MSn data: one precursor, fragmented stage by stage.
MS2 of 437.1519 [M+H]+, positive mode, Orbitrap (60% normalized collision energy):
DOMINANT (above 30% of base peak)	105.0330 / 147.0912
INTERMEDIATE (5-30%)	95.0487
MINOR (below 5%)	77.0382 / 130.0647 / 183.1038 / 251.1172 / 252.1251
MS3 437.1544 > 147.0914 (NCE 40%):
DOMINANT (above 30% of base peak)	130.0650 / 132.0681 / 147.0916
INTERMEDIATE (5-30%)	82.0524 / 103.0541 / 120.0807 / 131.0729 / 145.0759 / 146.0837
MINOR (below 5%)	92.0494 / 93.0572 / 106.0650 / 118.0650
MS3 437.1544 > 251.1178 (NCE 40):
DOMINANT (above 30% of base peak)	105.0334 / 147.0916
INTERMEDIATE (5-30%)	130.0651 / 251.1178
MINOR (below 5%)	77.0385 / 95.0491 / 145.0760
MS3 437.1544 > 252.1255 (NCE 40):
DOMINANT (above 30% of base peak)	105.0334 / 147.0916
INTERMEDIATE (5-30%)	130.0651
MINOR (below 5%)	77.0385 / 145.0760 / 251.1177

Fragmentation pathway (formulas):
C24H25N2O4S+ -(C15H14O4S)-> C9H11N2+
C24H25N2O4S+ -(C8H10O3S)-> C16H15N2O+
{"formula": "C24H24N2O4S", "smiles": "c12cc(NS(=O)(=O)CCOc3ccccc3)ccc1N(C(=O)c1ccccc1)CCC2"}
